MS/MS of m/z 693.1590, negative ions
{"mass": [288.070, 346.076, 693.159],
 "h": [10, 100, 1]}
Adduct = [2M-H]-
Formula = C17H17NO5S
Precursor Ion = C34H33N2O10S2-
Rdbe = 10
Smiles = O=C(O)COc1ccc(S(=O)(=O)Nc2ccc3c(c2)CCC3)cc1
Instrument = Bruker timsTOF Pro 2
Collision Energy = 20 eV
Ccs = 243.5
